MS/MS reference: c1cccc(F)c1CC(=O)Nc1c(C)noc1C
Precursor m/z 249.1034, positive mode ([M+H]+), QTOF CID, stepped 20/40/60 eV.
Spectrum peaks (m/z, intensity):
low (up to 5%) | 207.0938 [C11H12FN2O+]
mid (5 to 30%) | 83.0301, 86.0610, 96.0452, 113.0719 [C5H9N2O+]
high (over 30%) | 109.0454 [C7H6F+]
